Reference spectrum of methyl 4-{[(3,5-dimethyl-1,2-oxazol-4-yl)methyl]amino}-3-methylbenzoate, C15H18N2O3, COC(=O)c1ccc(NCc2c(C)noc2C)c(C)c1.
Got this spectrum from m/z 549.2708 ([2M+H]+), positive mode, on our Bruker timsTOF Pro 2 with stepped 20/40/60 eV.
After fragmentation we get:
275.140;79 <C15H19N2O3+>, 243.114;24 <C14H15N2O2+>, 166.087;29 <C9H12NO2+>, 134.061;17 <C8H8NO+>, 110.061;100 <C6H8NO+>, 68.050;3 <C4H6N+>
